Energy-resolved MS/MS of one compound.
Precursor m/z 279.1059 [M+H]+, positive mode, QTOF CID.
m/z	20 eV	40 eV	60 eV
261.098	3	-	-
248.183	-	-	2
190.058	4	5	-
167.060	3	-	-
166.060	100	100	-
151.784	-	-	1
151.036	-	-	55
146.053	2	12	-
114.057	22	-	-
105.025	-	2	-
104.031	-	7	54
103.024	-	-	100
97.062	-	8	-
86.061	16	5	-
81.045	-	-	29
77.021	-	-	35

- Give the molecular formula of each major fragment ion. 146.053 C5H6F2N3+; 114.057 C5H8NO2+; 86.061 C4H8NO+; 81.045 C4H5N2+
- Formula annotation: C10H13F3N4O2
- Best-matching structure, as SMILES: Cn1nc(NC(=O)C(C)NC(C)=O)cc1C(F)(F)F
